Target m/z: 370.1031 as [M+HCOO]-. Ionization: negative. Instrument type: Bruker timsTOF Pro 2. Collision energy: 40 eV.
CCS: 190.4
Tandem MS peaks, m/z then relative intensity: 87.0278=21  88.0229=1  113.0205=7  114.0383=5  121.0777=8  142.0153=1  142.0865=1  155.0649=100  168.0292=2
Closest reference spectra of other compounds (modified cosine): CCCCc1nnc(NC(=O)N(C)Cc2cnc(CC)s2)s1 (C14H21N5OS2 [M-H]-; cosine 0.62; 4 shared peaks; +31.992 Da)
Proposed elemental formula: C15H17F2N3OS
Identify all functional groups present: urea; benzene ring; thiazole; aryl fluoride
Deduced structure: CCc1nc(C(C)NC(=O)NCc2cc(F)cc(F)c2)cs1
